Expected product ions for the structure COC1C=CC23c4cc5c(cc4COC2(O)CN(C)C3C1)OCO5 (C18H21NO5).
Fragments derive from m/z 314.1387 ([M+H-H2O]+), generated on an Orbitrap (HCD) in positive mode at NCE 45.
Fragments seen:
181.065|100 [C13H9O+]  240.102|38 [C15H14NO2+]  211.076|19 [C14H11O2+]  153.070|16  224.108|14 [C15H14NO+]  120.081|12 [C8H10N+]  271.121|10 [C16H17NO3+]  238.087|9 [C15H12NO2+]  314.140|8 [C18H20NO4+]  254.119|8 [C16H16NO2+]  70.065|7 [C4H8N+]  44.049|6 [C2H6N+]
